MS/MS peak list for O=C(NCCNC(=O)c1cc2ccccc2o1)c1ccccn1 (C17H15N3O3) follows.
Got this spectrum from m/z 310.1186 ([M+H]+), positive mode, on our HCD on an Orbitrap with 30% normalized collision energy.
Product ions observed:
123.0551 3; 124.0391 9; 145.0283 12; 148.0868 17; 149.0708 65; 187.0865 8; 188.0705 100; 192.0767 5; 292.1082 13; 310.1183 4
